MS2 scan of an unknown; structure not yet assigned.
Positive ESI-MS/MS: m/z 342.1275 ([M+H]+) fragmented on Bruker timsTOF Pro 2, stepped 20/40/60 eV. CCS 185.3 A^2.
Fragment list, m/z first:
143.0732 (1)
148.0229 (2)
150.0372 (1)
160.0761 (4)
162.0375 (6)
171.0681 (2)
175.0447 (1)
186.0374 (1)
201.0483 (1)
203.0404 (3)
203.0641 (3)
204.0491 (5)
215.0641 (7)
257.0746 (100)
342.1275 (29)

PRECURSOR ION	C18H20N3O2S+
FORMULA	C18H19N3O2S
GROUPS	lactam; benzene ring; thiazole
SMILES	c1cc2c(cc1-c1csc(CCN3CCCC3=O)n1)CCC(=O)N2
